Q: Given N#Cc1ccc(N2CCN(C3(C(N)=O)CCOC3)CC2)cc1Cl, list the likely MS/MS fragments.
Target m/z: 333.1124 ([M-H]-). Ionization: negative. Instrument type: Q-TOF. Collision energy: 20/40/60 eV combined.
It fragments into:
Tall:
151.007 [C7H4ClN2-], 333.113 [C16H18ClN4O2-]
Medium:
115.030 [C7H3N2-], 126.056 [C6H8NO2-], 177.023 [C9H6ClN2-], 220.065 [C11H11ClN3-], 262.076 [C13H13ClN3O-], 290.070 [C14H13ClN3O2-]
Short:
150.011 [C8H5ClN-], 264.055 [C12H11ClN3O2-], 290.106 [C15H17ClN3O-]
